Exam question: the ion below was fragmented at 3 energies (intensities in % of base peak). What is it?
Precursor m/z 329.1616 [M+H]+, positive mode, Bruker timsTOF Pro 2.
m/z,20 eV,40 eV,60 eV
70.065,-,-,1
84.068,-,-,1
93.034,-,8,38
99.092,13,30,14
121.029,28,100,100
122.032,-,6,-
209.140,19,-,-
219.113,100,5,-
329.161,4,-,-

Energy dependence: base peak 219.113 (C12H15N2O2+) at low CE -> 121.029 (C7H5O2+) at high CE.
Give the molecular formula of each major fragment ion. 219.113 C12H15N2O2+; 209.140 C10H17N4O+; 121.029 C7H5O2+; 99.092 C5H11N2+; 93.034 C6H5O+
Suggest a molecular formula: C17H20N4O3
Give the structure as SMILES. O=C(c1ccc(O)cc1)N1CCN(Cc2nc(C3CC3)no2)CC1
What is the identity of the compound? 4-{4-[(3-cyclopropyl-1,2,4-oxadiazol-5-yl)methyl]piperazine-1-carbonyl}phenol
